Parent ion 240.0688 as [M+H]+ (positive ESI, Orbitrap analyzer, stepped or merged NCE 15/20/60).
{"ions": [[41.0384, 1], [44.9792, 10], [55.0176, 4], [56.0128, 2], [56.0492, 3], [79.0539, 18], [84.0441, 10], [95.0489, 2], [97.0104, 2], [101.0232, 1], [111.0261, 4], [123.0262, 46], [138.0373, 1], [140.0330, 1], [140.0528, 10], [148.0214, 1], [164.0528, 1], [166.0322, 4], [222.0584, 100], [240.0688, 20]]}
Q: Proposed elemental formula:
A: C11H13NO3S
Q: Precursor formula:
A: C11H14NO3S+
Q: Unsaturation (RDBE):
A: 6
Q: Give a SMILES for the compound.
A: O=C(O)CCC(=O)N1CCc2sccc2C1
